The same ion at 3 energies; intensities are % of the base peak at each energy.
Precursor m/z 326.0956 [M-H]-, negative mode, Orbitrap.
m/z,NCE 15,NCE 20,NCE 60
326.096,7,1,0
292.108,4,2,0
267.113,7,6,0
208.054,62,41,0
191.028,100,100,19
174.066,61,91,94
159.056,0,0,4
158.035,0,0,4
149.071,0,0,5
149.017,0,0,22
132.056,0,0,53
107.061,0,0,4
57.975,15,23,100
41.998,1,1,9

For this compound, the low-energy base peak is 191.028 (C9H7N2OS-) and the high-energy base peak is 57.975 (CNS-).
Question: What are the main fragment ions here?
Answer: 208.054 C9H10N3OS-; 191.028 C9H7N2OS-; 149.017 C7H5N2S-; 57.975 CNS-
Question: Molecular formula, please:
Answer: C17H17N3O2S
Question: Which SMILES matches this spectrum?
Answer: CC(=O)Nc1cccc(NC(=S)NC(=O)Cc2ccccc2)c1
